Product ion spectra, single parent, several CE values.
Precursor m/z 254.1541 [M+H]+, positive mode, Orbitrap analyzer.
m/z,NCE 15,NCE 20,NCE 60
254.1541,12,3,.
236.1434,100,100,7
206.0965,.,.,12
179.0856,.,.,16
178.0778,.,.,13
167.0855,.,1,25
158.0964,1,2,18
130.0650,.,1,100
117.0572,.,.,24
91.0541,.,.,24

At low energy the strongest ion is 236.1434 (C17H18N+), but at high energy 130.0650 (C9H8N+) outgrows it.
{"fragments": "236.1434 C17H18N+, 206.0965 C15H12N+, 179.0856 C14H11+, 178.0778 C14H10+, 167.0855 C13H11+, 158.0964 C11H12N+, 130.0650 C9H8N+, 117.0572 C8H7N+", "formula": "C17H19NO", "smiles": "OC(c1ccccc1)(c1ccccc1)C1CCCN1"}
